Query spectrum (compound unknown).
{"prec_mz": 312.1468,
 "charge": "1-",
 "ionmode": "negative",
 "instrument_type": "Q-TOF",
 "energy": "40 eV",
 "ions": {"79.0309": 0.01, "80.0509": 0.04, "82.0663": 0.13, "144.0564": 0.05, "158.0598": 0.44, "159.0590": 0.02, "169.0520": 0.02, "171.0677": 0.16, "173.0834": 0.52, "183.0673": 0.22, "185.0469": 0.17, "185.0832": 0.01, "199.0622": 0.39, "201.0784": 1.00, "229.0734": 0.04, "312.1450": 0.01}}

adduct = [M-H]-
formula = C16H19N5O2
smiles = CCC(C)(C#N)C(=O)Nc1cc(-c2cccnc2)nn1CCO
